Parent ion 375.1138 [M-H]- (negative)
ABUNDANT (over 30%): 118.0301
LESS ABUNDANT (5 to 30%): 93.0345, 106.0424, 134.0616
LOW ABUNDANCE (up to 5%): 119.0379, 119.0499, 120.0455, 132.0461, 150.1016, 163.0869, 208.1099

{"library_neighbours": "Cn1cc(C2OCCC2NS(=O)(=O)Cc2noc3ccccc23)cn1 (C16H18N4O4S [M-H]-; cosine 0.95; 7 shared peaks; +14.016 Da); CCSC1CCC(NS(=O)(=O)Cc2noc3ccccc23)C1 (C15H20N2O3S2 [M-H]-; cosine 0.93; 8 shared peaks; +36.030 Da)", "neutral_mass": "376.1205", "formula": "C17H20N4O4S", "fragments": "134.0616 C8H8NO-; 118.0301 C7H4NO-", "groups": "sulfonamide; benzene ring; pyrazole", "smiles": "CCn1cc(C2OCCC2NS(=O)(=O)Cc2noc3ccccc23)cn1", "instrument": "Bruker timsTOF Pro 2", "collision_energy": "40 eV", "ccs": "185.6"}
